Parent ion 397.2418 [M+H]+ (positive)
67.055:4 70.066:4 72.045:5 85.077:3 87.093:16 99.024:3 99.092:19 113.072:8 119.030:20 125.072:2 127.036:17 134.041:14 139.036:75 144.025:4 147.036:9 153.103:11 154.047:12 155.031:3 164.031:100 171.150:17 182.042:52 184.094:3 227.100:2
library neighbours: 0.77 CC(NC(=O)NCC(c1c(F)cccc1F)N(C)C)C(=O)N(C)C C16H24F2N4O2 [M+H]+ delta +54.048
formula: C20H30F2N4O2
fragments: 182.042 C9H6F2NO+, 171.150 C9H19N2O+, 164.031 C9H4F2N+, 139.036 C8H5F2+, 134.041 C8H5FN+, 127.036 C7H5F2+, 99.092 C5H11N2+, 87.093 C4H11N2+
groups: tertiary amine, urea, benzene ring, piperazine, aryl fluoride
smiles: CN(C)C(CNC(=O)N1CCN(C2CCOCC2)CC1)c1c(F)cccc1F
instrument: Bruker timsTOF Pro 2
collision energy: 60 eV
ccs: 202.3
